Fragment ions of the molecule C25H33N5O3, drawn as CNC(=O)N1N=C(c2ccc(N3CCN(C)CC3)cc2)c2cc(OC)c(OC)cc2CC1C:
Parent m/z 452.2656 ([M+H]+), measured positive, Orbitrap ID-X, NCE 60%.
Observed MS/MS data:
364.1668 (108, C21H22N3O3+), 352.2025 (176, C21H26N3O2+), 348.1353 (248, C20H18N3O3+), 320.1036 (125, C18H14N3O3+), 280.1212 (98), 204.1021 (495, C12H14NO2+), 191.1415 (120, C11H17N3+), 189.0784 (177, C11H11NO2+), 188.0708 (121), 178.0862 (187, C10H12NO2+), 177.0919 (345), 177.0783 (823, C10H11NO2+), 176.1309 (449, C11H16N2+), 176.0707 (477, C10H10NO2+), 173.0836 (116, C11H11NO+), 162.0549 (112, C9H8NO2+), 160.0754 (160, C10H10NO+), 72.0805 (165, C4H10N+), 70.0649 (455, C4H8N+), 58.0650 (999, C3H8N+)
